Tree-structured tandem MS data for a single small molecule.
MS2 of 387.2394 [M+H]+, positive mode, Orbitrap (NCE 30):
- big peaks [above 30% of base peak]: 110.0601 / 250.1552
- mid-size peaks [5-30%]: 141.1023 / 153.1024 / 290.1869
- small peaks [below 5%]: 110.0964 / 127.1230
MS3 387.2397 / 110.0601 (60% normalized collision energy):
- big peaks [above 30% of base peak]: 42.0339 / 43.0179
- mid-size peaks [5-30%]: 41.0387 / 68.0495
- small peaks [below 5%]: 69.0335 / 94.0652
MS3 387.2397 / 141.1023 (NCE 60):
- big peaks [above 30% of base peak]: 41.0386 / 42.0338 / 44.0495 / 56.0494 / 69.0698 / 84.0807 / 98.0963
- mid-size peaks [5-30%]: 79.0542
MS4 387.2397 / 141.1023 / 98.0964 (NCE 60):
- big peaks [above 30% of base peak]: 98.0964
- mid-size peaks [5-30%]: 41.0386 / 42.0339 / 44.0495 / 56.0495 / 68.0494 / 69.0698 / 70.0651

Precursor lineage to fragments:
C21H31N4O3+, minus C15H23N3O2 gives C6H8NO+
C21H31N4O3+, minus C14H18N2O2 gives C7H13N2O+, minus CHNO gives C6H12N+
Question: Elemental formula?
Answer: C21H30N4O3
Question: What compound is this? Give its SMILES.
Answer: Cc1nc(CN2CCC(CNC(=O)NCc3cccc(CO)c3)CC2)oc1C
